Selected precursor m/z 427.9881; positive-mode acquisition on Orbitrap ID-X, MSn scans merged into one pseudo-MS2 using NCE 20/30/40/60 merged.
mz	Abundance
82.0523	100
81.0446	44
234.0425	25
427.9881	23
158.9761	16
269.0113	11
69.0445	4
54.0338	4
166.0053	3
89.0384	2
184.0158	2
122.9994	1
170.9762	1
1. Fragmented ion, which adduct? [M+H]+
2. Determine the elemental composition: C18H13Cl4N3O
3. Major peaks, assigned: 269.0113 C11H9Cl2N3O+; 234.0425 C11H9ClN3O+; 158.9761 C7H5Cl2+; 82.0523 C4H6N2+; 81.0446 C4H5N2+
4. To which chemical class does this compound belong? Benzenoids > Benzene and substituted derivatives > Halobenzenes
5. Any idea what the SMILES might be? Clc1ccc(CON=C(Cn2ccnc2)c2ccc(Cl)cc2Cl)c(Cl)c1
6. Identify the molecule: oxiconazole
